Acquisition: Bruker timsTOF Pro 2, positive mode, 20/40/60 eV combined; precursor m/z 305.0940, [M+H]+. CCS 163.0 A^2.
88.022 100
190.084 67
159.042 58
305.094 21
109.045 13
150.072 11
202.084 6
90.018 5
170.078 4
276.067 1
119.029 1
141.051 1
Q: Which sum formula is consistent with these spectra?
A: C13H15F3N2OS
Q: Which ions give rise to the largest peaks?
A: 190.084 C9H11F3N+; 159.042 C8H6F3+; 150.072 C9H9FN+; 109.045 C7H6F+; 88.022 C3H6NS+
Q: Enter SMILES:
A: CN(Cc1ccccc1C(F)(F)F)C(=O)C1CSCN1
Q: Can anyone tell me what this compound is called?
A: (4S)-N-methyl-N-{[2-(trifluoromethyl)phenyl]methyl}-1,3-thiazolidine-4-carboxamide
